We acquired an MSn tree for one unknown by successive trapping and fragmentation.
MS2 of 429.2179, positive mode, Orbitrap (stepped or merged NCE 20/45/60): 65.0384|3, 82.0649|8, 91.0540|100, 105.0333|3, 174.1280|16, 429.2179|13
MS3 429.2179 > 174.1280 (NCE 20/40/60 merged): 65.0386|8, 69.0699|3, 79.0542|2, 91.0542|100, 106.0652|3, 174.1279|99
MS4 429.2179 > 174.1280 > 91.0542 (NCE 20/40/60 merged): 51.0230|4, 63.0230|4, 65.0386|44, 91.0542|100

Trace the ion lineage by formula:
C27H29N2O3+ -(C15H13NO3)-> C12H16N+ -(C5H9N)-> C7H7+
Question: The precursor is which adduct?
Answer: [M+H]+
Question: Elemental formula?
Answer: C27H28N2O3
Question: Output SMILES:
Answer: c1(C(=O)c2ccccc2)ccc(OCC(=O)NC2CCN(Cc3ccccc3)CC2)cc1
Question: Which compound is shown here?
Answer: AdipoRon
